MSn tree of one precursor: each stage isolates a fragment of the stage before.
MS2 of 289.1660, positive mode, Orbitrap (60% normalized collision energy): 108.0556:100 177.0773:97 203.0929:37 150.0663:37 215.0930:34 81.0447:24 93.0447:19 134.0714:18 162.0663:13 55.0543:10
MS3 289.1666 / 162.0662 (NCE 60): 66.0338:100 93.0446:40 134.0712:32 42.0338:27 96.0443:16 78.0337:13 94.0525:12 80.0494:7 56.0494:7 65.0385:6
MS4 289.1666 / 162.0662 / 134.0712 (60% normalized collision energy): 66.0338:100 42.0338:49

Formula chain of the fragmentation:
C15H21N4O2+, minus C7H13NO gives C8H8N3O+, minus CO gives C7H8N3+
adduct	[M+H]+
formula	C15H20N4O2
smiles	Cc1nnc2ccc(C(=O)NC3CCOC(C)(C)C3)cn12
